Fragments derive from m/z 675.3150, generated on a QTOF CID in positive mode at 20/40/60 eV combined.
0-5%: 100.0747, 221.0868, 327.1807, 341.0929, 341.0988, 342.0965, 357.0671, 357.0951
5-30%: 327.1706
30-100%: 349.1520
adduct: [2M+Na]+
formula: C19H22N2O3
smiles: CC(C)(C(=O)O)C1CCCN(C(=O)c2cccc3cnccc23)C1
name: 2-[1-(isoquinoline-5-carbonyl)piperidin-3-yl]-2-methylpropanoic acid
